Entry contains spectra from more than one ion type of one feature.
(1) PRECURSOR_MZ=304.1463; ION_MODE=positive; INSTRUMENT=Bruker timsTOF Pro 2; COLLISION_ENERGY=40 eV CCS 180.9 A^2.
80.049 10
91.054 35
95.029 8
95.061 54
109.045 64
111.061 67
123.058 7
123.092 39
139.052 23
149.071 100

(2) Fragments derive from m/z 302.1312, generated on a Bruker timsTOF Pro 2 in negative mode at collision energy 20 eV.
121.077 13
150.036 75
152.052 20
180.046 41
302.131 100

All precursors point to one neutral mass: 303.1390 from 304.1463 as [M+H]+, 303.1385 from 302.1312 as [M-H]-.
Formula: C16H18FN3O2
Fragments: from the [M+H]+ precursor, 149.071 C8H9N2O+, 123.092 C7H11N2+, 111.061 C7H8F+, 109.045 C7H6F+, 95.061 C5H7N2+
Smiles: Cn1nc(C2CC2)cc1C(=O)NCc1ccc(CO)c(F)c1
